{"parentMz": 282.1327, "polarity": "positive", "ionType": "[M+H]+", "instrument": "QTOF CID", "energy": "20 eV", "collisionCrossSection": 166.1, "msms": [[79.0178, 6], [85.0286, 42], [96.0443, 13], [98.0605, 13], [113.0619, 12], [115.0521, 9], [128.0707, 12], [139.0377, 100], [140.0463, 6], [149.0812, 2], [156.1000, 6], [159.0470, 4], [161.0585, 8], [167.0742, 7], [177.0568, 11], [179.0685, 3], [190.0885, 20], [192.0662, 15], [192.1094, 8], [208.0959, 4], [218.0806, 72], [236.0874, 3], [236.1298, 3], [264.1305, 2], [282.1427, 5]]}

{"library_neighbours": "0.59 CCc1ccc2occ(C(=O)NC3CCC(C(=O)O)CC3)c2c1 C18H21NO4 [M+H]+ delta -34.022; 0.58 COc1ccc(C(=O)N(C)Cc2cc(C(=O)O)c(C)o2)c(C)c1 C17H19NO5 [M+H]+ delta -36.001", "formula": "C14H19NO5", "fragments": "218.0806 C12H12NO3+; 139.0377 C7H7O3+; 85.0286 C4H5O2+", "smiles": "CCOC1CC1C(=O)N(C)Cc1cc(C(=O)O)c(C)o1"}
